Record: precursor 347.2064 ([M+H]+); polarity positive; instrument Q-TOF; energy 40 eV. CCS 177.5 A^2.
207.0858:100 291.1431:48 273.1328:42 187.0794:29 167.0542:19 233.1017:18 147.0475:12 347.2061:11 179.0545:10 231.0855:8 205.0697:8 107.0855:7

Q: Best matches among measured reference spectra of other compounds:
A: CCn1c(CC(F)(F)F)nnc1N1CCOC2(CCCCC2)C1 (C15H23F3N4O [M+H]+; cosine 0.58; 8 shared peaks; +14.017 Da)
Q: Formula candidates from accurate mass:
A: C11H23FN10O2 (+0.5 ppm), C16H25F3N4O (+3.1 ppm), C14H30N6S2 (+5.2 ppm), C16H31N2O4P (-8.7 ppm); 30 CHNOPSFCl formulas within 10 ppm
Q: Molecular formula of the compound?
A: C16H25F3N4O
Q: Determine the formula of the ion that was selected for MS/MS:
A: C16H26F3N4O+
Q: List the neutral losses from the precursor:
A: C4H8 (butene) to 291.1431
Q: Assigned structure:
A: CC(C)Cn1c(CC(F)(F)F)nnc1N1CC(C)OC2(CCC2)C1
